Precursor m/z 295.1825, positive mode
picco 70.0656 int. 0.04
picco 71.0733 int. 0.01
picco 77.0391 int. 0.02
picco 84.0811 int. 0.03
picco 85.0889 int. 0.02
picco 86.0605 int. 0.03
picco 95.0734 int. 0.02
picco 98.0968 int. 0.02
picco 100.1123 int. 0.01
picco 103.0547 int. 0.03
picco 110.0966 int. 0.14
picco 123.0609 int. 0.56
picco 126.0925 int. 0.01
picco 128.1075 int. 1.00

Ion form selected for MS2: [M+H]+. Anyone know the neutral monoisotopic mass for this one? 294.1744. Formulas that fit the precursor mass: C14H28FO3P (-2.7 ppm), C16H23FN2O2 (+2.9 ppm), C15H28ClFO2 (-3.3 ppm); 14 CHNOPSFCl formulas within 10 ppm. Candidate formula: C16H23FN2O2. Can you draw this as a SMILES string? Cc1cc(CNC(=O)CN2CC(C)OC(C)C2)ccc1F. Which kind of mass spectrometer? Bruker timsTOF Pro 2. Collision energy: 40 eV. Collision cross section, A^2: 177.0.
